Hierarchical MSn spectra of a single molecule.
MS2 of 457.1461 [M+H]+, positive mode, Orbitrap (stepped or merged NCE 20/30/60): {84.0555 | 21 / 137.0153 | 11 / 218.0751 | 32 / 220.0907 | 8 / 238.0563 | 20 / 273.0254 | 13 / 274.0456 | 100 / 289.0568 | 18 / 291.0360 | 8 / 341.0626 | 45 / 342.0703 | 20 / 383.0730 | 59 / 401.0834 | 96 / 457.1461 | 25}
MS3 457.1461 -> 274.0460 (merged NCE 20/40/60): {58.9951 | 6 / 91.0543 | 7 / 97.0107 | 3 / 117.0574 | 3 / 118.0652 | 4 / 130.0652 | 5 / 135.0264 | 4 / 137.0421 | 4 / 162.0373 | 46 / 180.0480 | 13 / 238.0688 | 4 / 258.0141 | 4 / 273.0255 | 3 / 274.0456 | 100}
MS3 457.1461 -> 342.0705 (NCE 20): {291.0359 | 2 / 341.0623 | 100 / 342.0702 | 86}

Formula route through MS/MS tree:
C23H26ClN4O2S+ -(C8H13N3O2)-> C15H13ClNS+
{"formula": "C23H25ClN4O2S", "class": "Thienodiazepines", "smiles": "Cc1sc2c(c1C)C(c1ccc(Cl)cc1)=NC(CC(=O)OC(C)(C)C)c1nnc(C)n1-2", "name": "(-)-JQ1"}
